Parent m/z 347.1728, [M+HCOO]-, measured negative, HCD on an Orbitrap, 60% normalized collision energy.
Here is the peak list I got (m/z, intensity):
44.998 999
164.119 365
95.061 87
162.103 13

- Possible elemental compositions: C16H22N4O2 (+1.1 ppm), C9H22N10S (-1.2 ppm), C13H23FN4O3 (-2.7 ppm), C14H27N2O3P (-4.4 ppm), C15H27ClN2O2 (-5.0 ppm); 10 CHNOPSFCl formulas within 5 ppm
- Predicted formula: C16H22N4O2
- What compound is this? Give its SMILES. Cc1cc(C2CCCN(C(=O)NCCc3ccco3)C2)n[nH]1
